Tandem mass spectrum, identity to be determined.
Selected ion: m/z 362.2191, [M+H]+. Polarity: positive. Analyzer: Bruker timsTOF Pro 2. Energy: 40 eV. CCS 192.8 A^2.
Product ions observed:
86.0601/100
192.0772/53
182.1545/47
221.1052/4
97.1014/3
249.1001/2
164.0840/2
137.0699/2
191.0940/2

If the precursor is [M+H]+, then M = 362.2191 - 1.0073 = 361.2118 Da.
10 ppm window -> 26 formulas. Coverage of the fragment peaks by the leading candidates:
C18H27N5O3 +1.2 ppm, 100%
C13H28ClN9O +3.6 ppm, 100%
C14H31N7S2 +9.9 ppm, 97%
Result: C18H27N5O3 (+1.2 ppm, RDBE 8). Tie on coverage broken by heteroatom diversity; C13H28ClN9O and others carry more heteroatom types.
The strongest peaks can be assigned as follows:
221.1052 C10H13N4O2+, loss of C8H15NO
192.0772 C9H10N3O2+, loss of C9H18N2O
182.1545 C11H20NO+, loss of C7H8N4O2
97.1014 C7H13+, loss of C11H15N5O3
86.0601 C4H8NO+, loss of C14H20N4O2
Explained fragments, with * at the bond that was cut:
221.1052 *CCCn1cnc2c1c(=O)n(C)c(=O)n2C
182.1545 *CCCC(=O)NC1CCCCCC1
97.1014 *C1CCCCCC1
86.0601 *CCCC(=O)N*
The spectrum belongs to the C18H27N5O3 compound Cn1c(=O)c2c(ncn2CCCC(=O)NC2CCCCCC2)n(C)c1=O.
Closely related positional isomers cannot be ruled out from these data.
